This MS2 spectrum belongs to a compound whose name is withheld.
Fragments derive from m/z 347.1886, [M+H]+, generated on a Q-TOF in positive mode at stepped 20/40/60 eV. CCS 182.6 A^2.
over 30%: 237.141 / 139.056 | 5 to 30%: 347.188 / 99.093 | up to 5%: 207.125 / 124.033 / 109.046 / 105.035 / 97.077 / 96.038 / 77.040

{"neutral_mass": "346.1805", "precursor_ion": "C18H24FN4O2+", "fragments": "237.141 C13H18FN2O+, 139.056 C8H8FO+, 99.093 C5H11N2+", "formula": "C18H23FN4O2", "rdbe": "9", "groups": "methoxy, tertiary amine, benzene ring, piperazine, aryl fluoride", "smiles": "COc1ccc(CN2CCN(Cc3nnc(C4CC4)o3)CC2)cc1F"}
